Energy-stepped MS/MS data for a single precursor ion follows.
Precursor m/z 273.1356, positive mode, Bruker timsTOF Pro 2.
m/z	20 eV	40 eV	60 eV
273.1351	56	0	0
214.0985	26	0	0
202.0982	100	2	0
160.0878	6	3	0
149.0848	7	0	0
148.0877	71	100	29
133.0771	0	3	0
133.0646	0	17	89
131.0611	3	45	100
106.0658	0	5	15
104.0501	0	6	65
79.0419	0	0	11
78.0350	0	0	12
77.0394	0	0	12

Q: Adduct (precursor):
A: [M+H]+
Q: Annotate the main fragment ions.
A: 214.0985 C12H12N3O+, 202.0982 C11H12N3O+, 148.0877 C8H10N3+, 106.0658 C7H8N+, 104.0501 C7H6N+, 79.0419 C5H5N+, 78.0350 C5H4N+, 77.0394 C6H5+
Q: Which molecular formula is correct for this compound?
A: C14H16N4O2
Q: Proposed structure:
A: C1(c2nc(-c3ncccc3CC)no2)CN(C(C)=O)C1
